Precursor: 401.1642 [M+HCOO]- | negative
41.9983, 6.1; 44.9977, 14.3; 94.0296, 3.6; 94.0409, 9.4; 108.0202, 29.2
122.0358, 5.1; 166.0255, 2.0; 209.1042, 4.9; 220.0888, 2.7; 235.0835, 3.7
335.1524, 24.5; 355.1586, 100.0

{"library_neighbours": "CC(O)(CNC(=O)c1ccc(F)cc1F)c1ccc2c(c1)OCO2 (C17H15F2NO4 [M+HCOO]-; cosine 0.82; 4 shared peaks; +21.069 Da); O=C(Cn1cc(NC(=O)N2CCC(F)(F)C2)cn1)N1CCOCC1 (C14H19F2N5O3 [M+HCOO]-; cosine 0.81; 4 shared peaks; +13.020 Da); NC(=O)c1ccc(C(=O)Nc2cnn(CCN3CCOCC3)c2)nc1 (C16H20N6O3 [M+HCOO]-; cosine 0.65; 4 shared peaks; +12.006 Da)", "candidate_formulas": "C16H22F2N4O3 (0.0 ppm), C17H26FN2O3P (-1.4 ppm), C11H20N10O4 (-2.5 ppm); 31 CHNOPSFCl formulas within 5 ppm", "formula": "C16H22F2N4O3", "diagnostic_ions": "41.9983 = cyanate", "smiles": "O=C(Nc1ccn(CC(=O)N2CCOCC2)n1)C1CCC(F)(F)CC1", "instrument": "Orbitrap ID-X, MSn scans merged into one pseudo-MS2", "collision_energy": "NCE 15/20/40/60 merged"}
